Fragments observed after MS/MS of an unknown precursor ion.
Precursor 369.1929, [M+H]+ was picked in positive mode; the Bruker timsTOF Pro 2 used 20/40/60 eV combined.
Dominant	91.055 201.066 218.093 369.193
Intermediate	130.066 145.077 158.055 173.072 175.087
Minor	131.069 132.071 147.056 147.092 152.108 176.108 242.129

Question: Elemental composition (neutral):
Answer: C20H24N4O3
Question: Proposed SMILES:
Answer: NC(=O)Nc1cccc(NC(=O)CC2CN(Cc3ccccc3)CCO2)c1
